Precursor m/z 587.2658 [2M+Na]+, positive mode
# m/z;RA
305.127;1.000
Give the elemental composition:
C14H19FN2O3
Instrument:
Bruker timsTOF Pro 2
CE:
20 eV
Collision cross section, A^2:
233.7
